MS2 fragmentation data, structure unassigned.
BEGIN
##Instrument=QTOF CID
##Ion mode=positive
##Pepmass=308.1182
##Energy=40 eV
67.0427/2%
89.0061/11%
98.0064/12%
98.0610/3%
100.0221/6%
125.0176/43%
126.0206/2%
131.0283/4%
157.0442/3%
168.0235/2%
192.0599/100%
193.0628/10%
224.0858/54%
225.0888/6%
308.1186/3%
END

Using [M+H]+, the arithmetic 308.1182 - 1.0073 gives 307.1109 Da for M.
The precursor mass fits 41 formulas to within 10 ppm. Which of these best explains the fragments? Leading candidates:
C13H17N5O2S +2.0 ppm, 100%
C11H19FN3O4P +3.9 ppm, 96%
C10H15F2N5O4 +5.6 ppm, 100%
C15H15F2N3O2 -7.5 ppm, 95%
C8H15F2N9S -9.8 ppm, 100%
Explained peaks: C13H17N5O2S ties C10H15F2N5O4. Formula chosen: C13H17N5O2S (+2.0 ppm, RDBE 8).
Fragments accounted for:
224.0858 C10H14N3OS+, loss of C3H4N2O
192.0599 C9H10N3S+, loss of C4H8N2O2
125.0176 C5H5N2S+, loss of C8H13N3O2
Substructures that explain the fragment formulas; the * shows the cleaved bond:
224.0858 *C1CC(OC)CN1c1nc(C2CC2)ns1
192.0599 *C1CC(*)N(c2nc(C3CC3)ns2)C1
125.0176 *c1nc(C2CC2)ns1
In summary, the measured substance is C1(OC)CC(c2nnc(C)o2)N(c2nc(C3CC3)ns2)C1, of composition C13H17N5O2S.
WARNING: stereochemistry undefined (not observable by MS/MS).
